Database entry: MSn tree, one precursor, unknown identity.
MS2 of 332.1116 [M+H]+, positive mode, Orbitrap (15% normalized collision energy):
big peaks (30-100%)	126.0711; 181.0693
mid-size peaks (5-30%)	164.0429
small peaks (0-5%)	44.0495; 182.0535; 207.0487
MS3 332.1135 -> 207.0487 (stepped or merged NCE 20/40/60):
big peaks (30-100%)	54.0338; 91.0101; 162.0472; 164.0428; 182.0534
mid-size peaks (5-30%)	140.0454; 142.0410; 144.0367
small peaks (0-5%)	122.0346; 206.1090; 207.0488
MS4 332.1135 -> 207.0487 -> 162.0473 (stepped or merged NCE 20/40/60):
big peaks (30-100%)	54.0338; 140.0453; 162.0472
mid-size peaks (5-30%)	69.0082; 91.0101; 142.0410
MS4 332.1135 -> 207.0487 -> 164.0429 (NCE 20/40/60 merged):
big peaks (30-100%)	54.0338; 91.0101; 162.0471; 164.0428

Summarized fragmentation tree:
C13H14F4N5O+ -(C7H8FN)-> C6H6F3N4O+ -(CFN)-> C5H6F2N3O+
C13H14F4N5O+ -(C7H8FN)-> C6H6F3N4O+ -(CHNO)-> C5H5F3N3+
Neutral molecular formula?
C13H13F4N5O
Top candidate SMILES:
Cc1cccc(NC(=O)NC(C)c2nc(C(F)(F)F)n[nH]2)c1F
